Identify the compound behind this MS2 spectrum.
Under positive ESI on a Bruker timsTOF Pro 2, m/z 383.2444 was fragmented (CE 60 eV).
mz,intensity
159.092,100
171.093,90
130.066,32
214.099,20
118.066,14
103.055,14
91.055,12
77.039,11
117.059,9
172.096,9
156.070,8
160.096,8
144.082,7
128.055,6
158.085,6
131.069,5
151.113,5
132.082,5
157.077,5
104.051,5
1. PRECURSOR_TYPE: [M+H]+
2. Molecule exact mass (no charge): 382.2369
3. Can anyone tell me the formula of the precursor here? C22H31N4O2+
4. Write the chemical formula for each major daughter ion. 214.099 C12H12N3O+, 171.093 C11H11N2+, 159.092 C10H11N2+, 130.066 C9H8N+, 118.066 C8H8N+
5. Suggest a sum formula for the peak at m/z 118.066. C8H8N+
6. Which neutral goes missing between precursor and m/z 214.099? C10H19NO
7. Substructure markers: 77.039 = phenyl
8. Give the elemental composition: C22H30N4O2
9. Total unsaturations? 10
10. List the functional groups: urea; benzene ring; piperidine; pyrazole
11. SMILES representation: Cc1nn(-c2ccccc2)cc1CNC(=O)N1CCCC(C2CCCCO2)C1
12. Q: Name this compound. N-[(3-methyl-1-phenyl-1H-pyrazol-4-yl)methyl]-3-(oxan-2-yl)piperidine-1-carboxamide
